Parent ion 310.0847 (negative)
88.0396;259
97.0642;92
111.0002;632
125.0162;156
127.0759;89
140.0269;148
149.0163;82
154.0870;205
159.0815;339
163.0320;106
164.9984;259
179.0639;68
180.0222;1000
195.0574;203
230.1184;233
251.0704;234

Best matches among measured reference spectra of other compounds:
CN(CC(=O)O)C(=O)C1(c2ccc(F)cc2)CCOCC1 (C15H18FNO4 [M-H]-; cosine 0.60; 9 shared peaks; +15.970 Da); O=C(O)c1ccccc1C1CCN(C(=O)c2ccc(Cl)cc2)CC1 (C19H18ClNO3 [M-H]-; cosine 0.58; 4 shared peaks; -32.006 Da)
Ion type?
[M-H]-
Neutral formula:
C15H18ClNO4
Determine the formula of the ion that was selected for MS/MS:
C15H17ClNO4-
What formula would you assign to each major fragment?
251.0704 C13H14ClNO2-; 180.0222 C9H7ClNO-; 159.0815 C11H11O-; 111.0002 C6H4Cl-; 88.0396 C3H6NO2-
Determine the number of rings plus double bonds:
7
Substructures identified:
carboxylic acid, amide, benzene ring, aryl chloride
Proposed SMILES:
CN(CC(=O)O)C(=O)C1(c2ccc(Cl)cc2)CCOCC1
Instrument:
Bruker timsTOF Pro 2
Energy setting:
40 eV
CCS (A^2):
172.7
